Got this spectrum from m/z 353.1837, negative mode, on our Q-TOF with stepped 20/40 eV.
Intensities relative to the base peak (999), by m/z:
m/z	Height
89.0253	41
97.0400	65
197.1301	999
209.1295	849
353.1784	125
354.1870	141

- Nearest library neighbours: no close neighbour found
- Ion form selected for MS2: [M+HCOO]-
- Which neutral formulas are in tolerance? C12H25FN4O4 (-1.6 ppm), C15H24N4O3 (+2.1 ppm), C15H32O2S2 (+3.7 ppm), C15H24F4N2 (-6.7 ppm); 14 CHNOPSFCl formulas within 10 ppm
- Give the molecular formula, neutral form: C15H24N4O3
- Count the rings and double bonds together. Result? 6
- Putative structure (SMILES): Cc1noc(CCNC(=O)NC2CC3(COC(C)(C)C3)C2)n1
